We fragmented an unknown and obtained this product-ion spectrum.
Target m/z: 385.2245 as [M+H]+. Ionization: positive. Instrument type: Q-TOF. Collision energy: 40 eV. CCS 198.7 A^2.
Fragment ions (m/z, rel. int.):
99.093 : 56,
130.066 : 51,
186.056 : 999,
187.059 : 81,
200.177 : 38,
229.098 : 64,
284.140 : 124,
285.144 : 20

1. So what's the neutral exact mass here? 384.2161
2. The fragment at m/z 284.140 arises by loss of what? C5H11NO
3. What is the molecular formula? C21H28N4O3
4. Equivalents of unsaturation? 10
5. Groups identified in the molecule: amide, phenol, tertiary amine, benzene ring, pyridine, piperazine
6. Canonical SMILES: CCC(C)NC(=O)CN1CCN(C(=O)c2c(O)nc3ccccc3c2C)CC1
